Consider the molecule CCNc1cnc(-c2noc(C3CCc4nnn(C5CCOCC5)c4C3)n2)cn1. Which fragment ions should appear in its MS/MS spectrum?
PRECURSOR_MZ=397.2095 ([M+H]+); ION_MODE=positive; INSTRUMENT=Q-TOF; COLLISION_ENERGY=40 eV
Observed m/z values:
large (over 30%) at m/z 164.094 [C7H10N5+].
medium (5 to 30%) at m/z 94.066,95.061 [C5H7N2+],122.072 [C6H8N3+],134.072 [C7H8N3+],150.067 [C7H8N3O+].
small (up to 5%) at m/z 85.065 [C5H9O+],176.093 [C8H10N5+].
CCS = 200.3
